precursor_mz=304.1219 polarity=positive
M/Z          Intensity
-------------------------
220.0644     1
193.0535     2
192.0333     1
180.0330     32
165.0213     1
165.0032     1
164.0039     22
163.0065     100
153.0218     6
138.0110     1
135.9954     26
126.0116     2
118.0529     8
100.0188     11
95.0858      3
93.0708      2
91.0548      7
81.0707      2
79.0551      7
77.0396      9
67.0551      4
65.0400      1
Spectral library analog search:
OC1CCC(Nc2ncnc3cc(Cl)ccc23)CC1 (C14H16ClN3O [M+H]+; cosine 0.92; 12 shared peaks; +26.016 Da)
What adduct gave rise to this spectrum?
[M+H]+
Formulas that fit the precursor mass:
C16H18ClN3O (+2.6 ppm), C15H23Cl2NO (-3.5 ppm), C11H24ClFNO3P (-6.6 ppm); 36 CHNOPSFCl formulas within 10 ppm
Best-fit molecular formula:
C16H18ClN3O
Main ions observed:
180.0330 C8H7ClN3+, 163.0065 C8H4ClN2+, 77.0396 C6H5+
Which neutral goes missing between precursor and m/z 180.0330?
C8H12O
Which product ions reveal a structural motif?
77.0396 = phenyl
Annotation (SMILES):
c1cc(Cl)cc2ncnc(NCC3CC4(CCOC4)C3)c12
Can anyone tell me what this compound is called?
7-chloro-N-({6-oxaspiro[3.4]octan-2-yl}methyl)quinazolin-4-amine
MS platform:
Bruker timsTOF Pro 2
Energy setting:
60 eV
Collision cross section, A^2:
177.4
